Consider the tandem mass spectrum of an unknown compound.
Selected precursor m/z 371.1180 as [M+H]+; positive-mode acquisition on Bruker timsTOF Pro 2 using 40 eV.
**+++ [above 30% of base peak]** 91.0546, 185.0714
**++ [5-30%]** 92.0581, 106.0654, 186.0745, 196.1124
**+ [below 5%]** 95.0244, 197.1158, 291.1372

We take [M+H]+, so the intact neutral weighs 371.1180 - 1.0073 = 370.1107 Da.
124 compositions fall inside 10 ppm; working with C18H18N4O3S (+2.1 ppm; RDBE 12).
Fragment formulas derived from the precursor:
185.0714 C11H9N2O+, loss of C7H10N2O2S
106.0654 C7H8N+, loss of C11H11N3O3S
91.0546 C7H7+, loss of C11H12N4O3S; benzyl/tropylium
Our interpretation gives 1-benzyl-N-[4-(sulfamoylmethyl)phenyl]-1H-pyrazole-4-carboxamide (C18H18N4O3S): NS(=O)(=O)Cc1ccc(NC(=O)c2cnn(Cc3ccccc3)c2)cc1
